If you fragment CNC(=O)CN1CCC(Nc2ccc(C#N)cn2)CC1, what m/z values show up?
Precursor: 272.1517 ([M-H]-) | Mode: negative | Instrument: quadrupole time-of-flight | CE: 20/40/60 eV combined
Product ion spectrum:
91.030|177 C5H3N2-, 117.046|110 C7H5N2-, 118.042|820 C6H4N3-, 144.057|55 C8H6N3-, 213.115|136 C12H13N4-, 272.152|999 C14H18N5O-.
CCS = 172.3
